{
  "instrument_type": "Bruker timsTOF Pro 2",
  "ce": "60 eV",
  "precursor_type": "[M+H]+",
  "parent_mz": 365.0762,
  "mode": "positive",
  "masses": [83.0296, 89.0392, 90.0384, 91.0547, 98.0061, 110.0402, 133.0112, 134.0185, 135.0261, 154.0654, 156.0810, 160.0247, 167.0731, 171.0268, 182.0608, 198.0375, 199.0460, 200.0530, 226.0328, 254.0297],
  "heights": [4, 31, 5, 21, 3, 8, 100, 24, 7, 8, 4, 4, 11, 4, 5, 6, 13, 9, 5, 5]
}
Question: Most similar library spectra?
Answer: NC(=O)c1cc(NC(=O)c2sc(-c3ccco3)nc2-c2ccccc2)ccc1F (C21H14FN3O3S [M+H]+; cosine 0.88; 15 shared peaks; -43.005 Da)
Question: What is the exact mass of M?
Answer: 364.0682
Question: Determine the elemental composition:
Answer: C20H13FN2O2S
Question: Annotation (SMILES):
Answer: O=C(Nc1ccccc1F)c1sc(-c2ccco2)nc1-c1ccccc1
